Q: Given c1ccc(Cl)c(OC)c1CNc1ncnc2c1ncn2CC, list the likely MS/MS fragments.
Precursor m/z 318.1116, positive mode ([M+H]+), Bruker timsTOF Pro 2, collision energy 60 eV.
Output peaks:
89.0393 | 41.2 <C7H5+>; 91.0548 | 11.6 <C7H7+>; 99.0003 | 22.2 <C5H4Cl+>; 125.0158 | 100.0 <C7H6Cl+>
